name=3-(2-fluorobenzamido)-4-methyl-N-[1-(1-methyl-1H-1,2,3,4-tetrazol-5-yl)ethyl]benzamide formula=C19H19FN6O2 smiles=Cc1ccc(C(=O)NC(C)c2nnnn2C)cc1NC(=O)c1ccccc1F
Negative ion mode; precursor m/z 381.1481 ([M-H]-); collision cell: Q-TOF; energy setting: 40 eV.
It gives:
Big peaks (> 30 %):
95.0295 [C6H4F-]	285.1099 [C13H13N6O2-]
Small peaks (≤ 5 %):
271.0746
